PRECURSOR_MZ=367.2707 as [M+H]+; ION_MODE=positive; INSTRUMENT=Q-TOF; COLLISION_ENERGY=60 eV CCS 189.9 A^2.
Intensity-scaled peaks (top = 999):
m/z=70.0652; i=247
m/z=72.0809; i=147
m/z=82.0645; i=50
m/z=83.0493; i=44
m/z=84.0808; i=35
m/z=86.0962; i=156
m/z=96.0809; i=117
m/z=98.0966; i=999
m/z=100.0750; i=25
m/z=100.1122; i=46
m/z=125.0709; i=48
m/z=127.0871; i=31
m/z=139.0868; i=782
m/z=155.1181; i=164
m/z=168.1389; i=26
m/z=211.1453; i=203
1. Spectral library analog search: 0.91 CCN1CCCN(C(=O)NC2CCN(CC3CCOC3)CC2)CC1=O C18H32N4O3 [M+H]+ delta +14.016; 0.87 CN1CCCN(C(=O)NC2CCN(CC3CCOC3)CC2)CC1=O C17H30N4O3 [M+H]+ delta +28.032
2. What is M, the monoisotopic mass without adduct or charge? 366.2631
3. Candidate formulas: C19H34N4O3 (+0.9 ppm), C18H38O7 (+4.6 ppm), C12H31FN10O2 (+5.1 ppm), C16H38N4O3S (-8.3 ppm); 19 CHNOPSFCl formulas within 10 ppm
4. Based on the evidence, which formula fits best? C19H34N4O3
5. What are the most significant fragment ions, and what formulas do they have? 139.0868 C7H11N2O+; 98.0966 C6H12N+; 70.0652 C4H8N+
6. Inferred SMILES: C1(=O)CN(C(=O)NC2CCN(CC3CCOC3)CC2)CCCN1CCC
7. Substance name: 3-oxo-N-{1-[(oxolan-3-yl)methyl]piperidin-4-yl}-4-propyl-1,4-diazepane-1-carboxamide
